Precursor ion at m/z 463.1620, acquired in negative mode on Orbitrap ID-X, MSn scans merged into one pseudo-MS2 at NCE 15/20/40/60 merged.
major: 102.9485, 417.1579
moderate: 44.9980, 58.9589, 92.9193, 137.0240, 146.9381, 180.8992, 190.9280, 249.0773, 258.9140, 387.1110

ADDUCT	[M+HCOO]-
NEUTRAL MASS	418.1641
FORMULA	C23H22N4O4
SMILES	COc1cc(C(=O)Nc2ccc(-c3cn4ccc(C)nc4n3)cc2)cc(OC)c1OC
